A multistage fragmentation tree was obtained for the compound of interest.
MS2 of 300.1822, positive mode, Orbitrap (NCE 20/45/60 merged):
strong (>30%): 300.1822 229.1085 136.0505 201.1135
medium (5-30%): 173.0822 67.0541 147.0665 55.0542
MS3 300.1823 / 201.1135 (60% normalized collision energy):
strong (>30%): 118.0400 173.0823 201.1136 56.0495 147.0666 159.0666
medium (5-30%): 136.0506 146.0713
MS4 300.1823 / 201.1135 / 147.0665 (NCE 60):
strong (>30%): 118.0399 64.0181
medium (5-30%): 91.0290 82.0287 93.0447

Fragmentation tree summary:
C16H22N5O+, minus C5H9NO gives C11H13N4+, minus C4H6 gives C7H7N4+
{"adduct": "[M+H]+", "formula": "C16H21N5O", "smiles": "O=C(NCC1CC1)C1CCCN(c2ncnc3[nH]ccc23)C1"}
